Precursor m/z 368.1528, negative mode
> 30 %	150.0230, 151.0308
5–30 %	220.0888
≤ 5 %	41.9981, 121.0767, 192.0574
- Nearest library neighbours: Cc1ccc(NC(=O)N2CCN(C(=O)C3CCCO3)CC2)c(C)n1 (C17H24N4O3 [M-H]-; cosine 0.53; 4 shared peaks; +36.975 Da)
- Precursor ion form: [M-H]-
- What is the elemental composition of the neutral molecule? C19H20FN5O2
- RDBE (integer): 12
- What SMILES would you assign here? O=C(c1n[nH]c2c1CCCC2)N1CCC(Nc2nc3c(F)cccc3o2)C1
- Instrument: Orbitrap ID-X
- Energy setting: NCE 60
